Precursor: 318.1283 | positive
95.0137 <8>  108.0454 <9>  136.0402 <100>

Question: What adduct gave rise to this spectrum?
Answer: [M+H]+
Question: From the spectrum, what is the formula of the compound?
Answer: C16H19N3O2S
Question: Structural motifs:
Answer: amide, methoxy, pyridine, piperidine, thiazole
Question: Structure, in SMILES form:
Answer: COc1ccc(C(=O)N2CCCCC2c2nc(C)cs2)cn1
Question: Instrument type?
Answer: Bruker timsTOF Pro 2
Question: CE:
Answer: 40 eV
Question: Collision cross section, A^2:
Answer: 173.6
